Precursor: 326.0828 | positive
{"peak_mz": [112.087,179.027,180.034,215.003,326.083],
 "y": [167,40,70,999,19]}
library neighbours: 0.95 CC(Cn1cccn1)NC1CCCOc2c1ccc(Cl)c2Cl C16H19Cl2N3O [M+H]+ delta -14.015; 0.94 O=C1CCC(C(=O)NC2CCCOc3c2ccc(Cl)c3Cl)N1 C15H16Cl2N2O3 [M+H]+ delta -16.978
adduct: [M+H]+
candidate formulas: C15H17Cl2N3O (+2.0 ppm), C10H16FN3O6S (+3.5 ppm), C9H17FN5O3PS (-5.7 ppm), C13H18F3NOS2 (-8.2 ppm), C18H13ClFN3 (-8.2 ppm); 75 CHNOPSFCl formulas within 10 ppm
formula: C15H17Cl2N3O
groups: secondary amine, benzene ring, pyrazole, aryl chloride
smiles: Clc1ccc2c(c1Cl)OCCCC2NCCn1cccn1
instrument: Bruker timsTOF Pro 2
collision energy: 20 eV
ccs: 172.5
